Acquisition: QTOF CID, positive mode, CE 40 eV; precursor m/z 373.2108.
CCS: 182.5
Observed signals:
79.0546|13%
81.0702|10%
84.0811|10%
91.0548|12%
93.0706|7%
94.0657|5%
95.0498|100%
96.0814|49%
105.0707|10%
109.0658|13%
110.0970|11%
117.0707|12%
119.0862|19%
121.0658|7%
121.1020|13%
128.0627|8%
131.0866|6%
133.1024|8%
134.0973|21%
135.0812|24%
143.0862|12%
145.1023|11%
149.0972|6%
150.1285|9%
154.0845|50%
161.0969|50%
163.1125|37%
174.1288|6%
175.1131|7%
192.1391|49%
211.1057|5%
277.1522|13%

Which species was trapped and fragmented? [M+H]+. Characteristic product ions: 84.0811 = tetrahydropyridinium (piperidine type). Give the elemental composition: C19H27F3N2O2. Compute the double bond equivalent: 6. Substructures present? amide, tertiary amine, piperidine, furan, trifluoromethyl. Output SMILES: Cc1ccc(C2CCCCCN2CC(=O)N2CCCC(C(F)(F)F)C2)o1.
